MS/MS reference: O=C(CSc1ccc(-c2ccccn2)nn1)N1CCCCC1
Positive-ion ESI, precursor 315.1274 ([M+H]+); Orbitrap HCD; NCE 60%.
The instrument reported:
230.038: 19 <C11H8N3OS+>
202.043: 100 <C10H8N3S+>
175.032: 22
174.037: 6
173.029: 15
170.071: 2
162.024: 3
158.071: 6 <C9H8N3+>
157.063: 2 <C9H7N3+>
147.026: 4
141.057: 8
131.060: 3
130.065: 39
117.057: 20
104.049: 4
98.096: 4 <C6H12N+>
98.006: 4 <C4H4NS+>
96.044: 3 <C5H6NO+>
84.080: 9 <C5H10N+>
